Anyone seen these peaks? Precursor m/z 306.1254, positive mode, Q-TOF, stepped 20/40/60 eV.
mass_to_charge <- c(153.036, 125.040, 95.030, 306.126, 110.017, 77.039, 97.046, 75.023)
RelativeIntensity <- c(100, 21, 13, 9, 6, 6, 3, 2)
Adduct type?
[M+H]+
Neutral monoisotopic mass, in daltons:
305.1176
Precursor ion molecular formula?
C15H17FN3O3+
Which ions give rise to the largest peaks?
153.036 C8H6FO2+, 125.040 C7H6FO+, 95.030 C6H4F+, 77.039 C6H5+
What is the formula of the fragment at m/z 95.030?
C6H4F+
What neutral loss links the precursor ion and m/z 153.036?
C7H11N3O
Any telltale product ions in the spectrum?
77.039 = phenyl
Which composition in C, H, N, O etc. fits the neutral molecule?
C15H16FN3O3
Total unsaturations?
9
Functional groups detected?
amide, methoxy, benzene ring, pyrrolidine, aryl fluoride
Proposed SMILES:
COc1cc(C(=O)N2CCC(c3nc(C)no3)C2)ccc1F
